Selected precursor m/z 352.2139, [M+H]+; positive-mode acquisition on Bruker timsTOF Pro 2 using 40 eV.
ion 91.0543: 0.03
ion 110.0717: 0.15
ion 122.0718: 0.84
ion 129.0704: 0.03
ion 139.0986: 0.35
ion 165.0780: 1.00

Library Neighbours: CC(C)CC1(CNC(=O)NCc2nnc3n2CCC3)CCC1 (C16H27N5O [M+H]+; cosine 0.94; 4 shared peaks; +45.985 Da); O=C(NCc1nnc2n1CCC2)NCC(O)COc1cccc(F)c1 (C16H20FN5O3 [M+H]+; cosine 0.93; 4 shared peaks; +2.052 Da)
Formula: C20H25N5O
Precursor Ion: C20H26N5O+
Fragments: 165.0780 C7H9N4O+, 139.0986 C6H11N4+, 122.0718 C6H8N3+
Rdbe: 11
Groups: urea; benzene ring
Smiles: O=C(NCc1nnc2n1CCC2)N1CC2CCCCC21c1ccccc1
